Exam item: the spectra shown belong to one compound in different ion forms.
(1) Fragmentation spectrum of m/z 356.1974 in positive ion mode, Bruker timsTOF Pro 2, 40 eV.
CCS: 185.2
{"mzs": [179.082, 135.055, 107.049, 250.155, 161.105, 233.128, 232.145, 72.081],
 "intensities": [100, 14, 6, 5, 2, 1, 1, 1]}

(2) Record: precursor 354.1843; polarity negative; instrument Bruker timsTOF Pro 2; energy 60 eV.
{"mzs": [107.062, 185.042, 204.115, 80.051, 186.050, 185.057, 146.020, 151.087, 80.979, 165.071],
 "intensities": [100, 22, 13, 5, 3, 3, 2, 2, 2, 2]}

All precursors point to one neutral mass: 355.1901 from 356.1974 as [M+H]+, 355.1916 from 354.1843 as [M-H]-.
Question: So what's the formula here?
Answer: C20H25N3O3
Question: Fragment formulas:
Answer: from the [M+H]+ precursor, 250.155 C13H20N3O2+, 179.082 C9H11N2O2+, 135.055 C7H7N2O+, 107.049 C7H7O+
Question: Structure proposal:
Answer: CC1Cc2c(C(=O)N3Cc4ccccc4OC(C)(C)C3)n[nH]c2C(C)O1
